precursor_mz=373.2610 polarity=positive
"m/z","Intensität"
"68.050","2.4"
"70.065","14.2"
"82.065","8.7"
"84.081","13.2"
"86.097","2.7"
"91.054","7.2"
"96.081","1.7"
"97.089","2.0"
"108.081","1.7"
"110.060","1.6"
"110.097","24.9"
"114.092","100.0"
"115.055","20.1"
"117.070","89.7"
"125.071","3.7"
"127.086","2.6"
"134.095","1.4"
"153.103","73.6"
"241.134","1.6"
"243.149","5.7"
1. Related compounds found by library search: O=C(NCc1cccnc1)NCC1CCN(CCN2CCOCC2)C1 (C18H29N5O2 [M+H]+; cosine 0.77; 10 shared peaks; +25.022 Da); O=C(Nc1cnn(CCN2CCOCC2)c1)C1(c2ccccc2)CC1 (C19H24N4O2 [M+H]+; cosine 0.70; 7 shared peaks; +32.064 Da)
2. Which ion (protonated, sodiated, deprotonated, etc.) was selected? [M+H]+
3. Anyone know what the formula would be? C21H32N4O2
4. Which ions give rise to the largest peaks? 153.103 C8H13N2O+, 117.070 C9H9+, 115.055 C9H7+, 114.092 C6H12NO+, 110.097 C7H12N+, 84.081 C5H10N+, 82.065 C5H8N+, 70.065 C4H8N+
5. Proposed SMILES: CC1c2ccccc2CN1C(=O)NC1CCCN(CCN2CCOCC2)C1
6. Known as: (1S)-1-methyl-N-{1-[2-(morpholin-4-yl)ethyl]piperidin-3-yl}-2,3-dihydro-1H-isoindole-2-carboxamide
7. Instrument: Bruker timsTOF Pro 2
8. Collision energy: 60 eV
9. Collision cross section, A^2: 192.2
